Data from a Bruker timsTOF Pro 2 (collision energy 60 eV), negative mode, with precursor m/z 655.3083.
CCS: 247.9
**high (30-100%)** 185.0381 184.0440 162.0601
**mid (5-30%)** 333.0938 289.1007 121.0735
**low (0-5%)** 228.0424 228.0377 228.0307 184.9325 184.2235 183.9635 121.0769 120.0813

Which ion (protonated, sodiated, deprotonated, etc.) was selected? [2M-H]-. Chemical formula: C14H24N4O3S. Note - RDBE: 5. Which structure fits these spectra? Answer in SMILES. CC1CN(C(=O)Nc2cn(C)nc2C(C)C)CCS(=O)(=O)C1.
